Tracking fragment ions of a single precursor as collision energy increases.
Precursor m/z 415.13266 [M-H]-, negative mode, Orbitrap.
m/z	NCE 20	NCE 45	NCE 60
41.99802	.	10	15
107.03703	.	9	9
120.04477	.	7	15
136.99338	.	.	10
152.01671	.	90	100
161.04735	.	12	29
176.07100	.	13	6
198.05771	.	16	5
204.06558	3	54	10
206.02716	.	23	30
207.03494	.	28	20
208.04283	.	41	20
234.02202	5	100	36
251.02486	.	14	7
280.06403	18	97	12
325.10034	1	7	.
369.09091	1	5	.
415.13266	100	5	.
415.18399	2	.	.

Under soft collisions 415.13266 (C21H23N2O5S-) leads; under hard collisions 152.01671 (C7H6NOS-) leads.
Q: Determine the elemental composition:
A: C21H24N2O5S
Q: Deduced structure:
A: CCOC(=O)c1cc(CC)sc1NC(=O)C1CC(=O)N(c2ccc(OC)cc2)C1
